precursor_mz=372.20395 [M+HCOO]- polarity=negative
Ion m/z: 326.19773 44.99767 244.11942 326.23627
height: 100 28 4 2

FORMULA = C18H25N5O
SMILES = O=C(CCCc1ccccc1)NCc1nnnn1C1CCCCC1
INSTRUMENT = Orbitrap ID-X
COLLISION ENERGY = 20% (normalized)
